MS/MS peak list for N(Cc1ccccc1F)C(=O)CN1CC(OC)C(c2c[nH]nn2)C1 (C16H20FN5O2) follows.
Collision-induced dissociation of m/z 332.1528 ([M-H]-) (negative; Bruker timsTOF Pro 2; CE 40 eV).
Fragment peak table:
104.0367 247
107.0493 161
107.0584 170
107.0617 560 C6H7N2-
120.0547 102 C6H6N3-
122.0720 156 C6H8N3-
133.0513 488 C6H5N4-
134.0594 724 C8H8NO-
149.0825 681 C7H9N4-
241.1088 700 C13H13N4O-
242.1126 999
286.1399 301
Collision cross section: 186.2
